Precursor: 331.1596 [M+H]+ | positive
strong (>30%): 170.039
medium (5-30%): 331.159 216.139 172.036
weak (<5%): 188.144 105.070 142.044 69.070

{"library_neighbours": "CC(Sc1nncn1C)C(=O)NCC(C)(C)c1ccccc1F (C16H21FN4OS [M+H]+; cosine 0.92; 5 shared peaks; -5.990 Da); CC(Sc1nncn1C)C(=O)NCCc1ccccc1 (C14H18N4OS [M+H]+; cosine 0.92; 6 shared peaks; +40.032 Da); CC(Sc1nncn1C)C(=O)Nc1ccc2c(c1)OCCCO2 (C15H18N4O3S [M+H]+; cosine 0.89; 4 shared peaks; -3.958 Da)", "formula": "C17H22N4OS", "precursor_ion": "C17H23N4OS+", "fragments": "216.139 C14H18NO+; 188.144 C13H18N+; 170.039 C6H8N3OS+", "rdbe": "9", "smiles": "C=CCN(CCc1ccccc1)C(=O)C(C)Sc1nncn1C", "name": "2-[(4-methyl-4H-1,2,4-triazol-3-yl)sulfanyl]-N-(2-phenylethyl)-N-(prop-2-en-1-yl)propanamide", "instrument": "Bruker timsTOF Pro 2", "collision_energy": "20 eV", "ccs": "175.3"}
